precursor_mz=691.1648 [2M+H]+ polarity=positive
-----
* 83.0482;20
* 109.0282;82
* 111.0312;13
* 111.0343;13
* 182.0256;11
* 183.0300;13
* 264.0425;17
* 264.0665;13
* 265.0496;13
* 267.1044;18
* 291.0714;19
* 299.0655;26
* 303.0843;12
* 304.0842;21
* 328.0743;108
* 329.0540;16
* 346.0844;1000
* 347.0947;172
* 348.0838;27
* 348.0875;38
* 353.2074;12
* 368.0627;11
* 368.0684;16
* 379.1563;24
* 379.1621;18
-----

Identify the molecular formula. C16H15N3O4S
Functional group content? amide, sulfone, benzene ring, furan, pyrazole
Structure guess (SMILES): Cc1ccoc1C(=O)Nc1cnn(-c2ccccc2S(C)(=O)=O)c1
Which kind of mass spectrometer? Bruker timsTOF Pro 2
Energy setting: 20/40/60 eV combined
CCS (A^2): 252.8
